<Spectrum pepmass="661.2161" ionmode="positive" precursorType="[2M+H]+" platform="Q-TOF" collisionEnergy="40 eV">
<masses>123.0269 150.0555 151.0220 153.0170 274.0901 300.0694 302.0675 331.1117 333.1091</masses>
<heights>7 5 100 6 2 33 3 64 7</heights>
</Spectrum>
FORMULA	C17H18N2O3S
GROUPS	amide; methoxy; benzene ring; thiophene
SMILES	CNC(=O)c1ccc(OC)c(NC(=O)c2sccc2C2CC2)c1
